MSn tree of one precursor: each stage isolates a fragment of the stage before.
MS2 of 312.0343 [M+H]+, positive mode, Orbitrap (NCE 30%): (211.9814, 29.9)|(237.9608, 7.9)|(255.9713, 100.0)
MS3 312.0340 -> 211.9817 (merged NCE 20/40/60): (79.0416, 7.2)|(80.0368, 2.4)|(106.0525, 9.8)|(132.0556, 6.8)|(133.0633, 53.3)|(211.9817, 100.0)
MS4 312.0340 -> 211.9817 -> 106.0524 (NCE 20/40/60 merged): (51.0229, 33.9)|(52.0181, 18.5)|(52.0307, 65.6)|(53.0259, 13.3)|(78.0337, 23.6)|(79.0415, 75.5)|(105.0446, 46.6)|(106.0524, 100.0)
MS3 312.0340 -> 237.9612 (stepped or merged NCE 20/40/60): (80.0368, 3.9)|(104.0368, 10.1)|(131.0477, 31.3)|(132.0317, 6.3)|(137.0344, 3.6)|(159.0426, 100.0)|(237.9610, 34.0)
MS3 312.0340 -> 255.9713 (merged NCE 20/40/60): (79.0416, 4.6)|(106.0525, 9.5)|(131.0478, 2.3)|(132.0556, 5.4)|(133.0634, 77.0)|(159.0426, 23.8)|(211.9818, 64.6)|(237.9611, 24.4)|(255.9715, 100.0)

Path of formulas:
C12H15BrN3O2+ -(C5H8O2)-> C7H7BrN3+
C12H15BrN3O2+ -(C4H10O)-> C8H5BrN3O+
C12H15BrN3O2+ -(C4H8)-> C8H7BrN3O2+
Elemental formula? C12H14BrN3O2
Which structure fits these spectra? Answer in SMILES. CC(C)(C)OC(=O)Nc1ccc2ncc(Br)n2c1
